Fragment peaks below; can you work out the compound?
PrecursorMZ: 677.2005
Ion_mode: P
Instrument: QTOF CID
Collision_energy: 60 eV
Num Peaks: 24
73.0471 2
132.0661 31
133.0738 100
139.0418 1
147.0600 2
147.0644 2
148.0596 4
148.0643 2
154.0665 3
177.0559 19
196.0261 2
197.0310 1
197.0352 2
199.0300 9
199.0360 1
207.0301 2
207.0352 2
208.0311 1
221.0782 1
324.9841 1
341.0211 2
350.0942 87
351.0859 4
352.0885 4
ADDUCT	[2M+Na]+
NEUTRAL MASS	327.1053
PRECURSOR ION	C28H36F2N6NaO6S2+
FRAGMENTS	154.0665 C8H9FNO+; 133.0738 C6H10N2Na+
FORMULA	C14H18FN3O3S
RDBE	7
GROUPS	methoxy; aniline nitrogen; sulfonamide; benzene ring; imidazole; aryl fluoride
SMILES	COc1cc(F)ccc1N(C)S(=O)(=O)c1cn(C(C)C)cn1
